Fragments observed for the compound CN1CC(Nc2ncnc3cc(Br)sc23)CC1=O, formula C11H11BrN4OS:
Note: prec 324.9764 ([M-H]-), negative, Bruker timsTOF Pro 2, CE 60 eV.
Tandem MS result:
mass/charge | Height
----- | -----
78.9190 | 100
93.9758 | 10
119.9782 | 10
120.9860 | 14
146.9875 | 4
150.0103 | 3
227.9219 | 13
227.9282 | 6
CCS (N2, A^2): 164.5
